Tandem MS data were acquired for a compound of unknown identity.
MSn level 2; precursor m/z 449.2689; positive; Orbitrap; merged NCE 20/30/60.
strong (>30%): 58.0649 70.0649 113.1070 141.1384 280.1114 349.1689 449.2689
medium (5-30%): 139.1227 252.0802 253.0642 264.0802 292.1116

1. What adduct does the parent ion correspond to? [M+H]+
2. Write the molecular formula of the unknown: C22H36N6O2S
3. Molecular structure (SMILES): c12c(N(C)CCCN3CCN(C)CC3)nc(CN(C)C)nc1sc(C(=O)OCC)c2C
